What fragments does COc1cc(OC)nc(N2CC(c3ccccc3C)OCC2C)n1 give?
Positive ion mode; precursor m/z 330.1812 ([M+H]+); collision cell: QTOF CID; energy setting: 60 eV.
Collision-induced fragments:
115.0552	999
142.0665	533
117.0657	512
166.0620	416
154.0625	394
100.0406	330
91.0550	319
180.0780	294
